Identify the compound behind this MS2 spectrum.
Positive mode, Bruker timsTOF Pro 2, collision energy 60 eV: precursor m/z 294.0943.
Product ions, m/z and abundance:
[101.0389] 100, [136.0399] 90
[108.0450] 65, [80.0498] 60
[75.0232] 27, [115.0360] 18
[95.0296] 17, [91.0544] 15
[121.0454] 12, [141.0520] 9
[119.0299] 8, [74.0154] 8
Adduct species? [M+H]+. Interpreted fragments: 141.0520 C8H7F2+, 121.0454 C8H6F+, 115.0360 C6H5F2+, 101.0389 C8H5+, 95.0296 C6H4F+, 91.0544 C7H7+, 80.0498 C5H6N+, 75.0232 C6H3+. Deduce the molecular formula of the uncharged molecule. C15H13F2NO3. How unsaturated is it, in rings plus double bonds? 9. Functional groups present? ester; benzene ring; pyridine; aryl fluoride. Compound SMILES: Cc1ccc(C(=O)OCCc2cccc(F)c2F)c(=O)[nH]1.
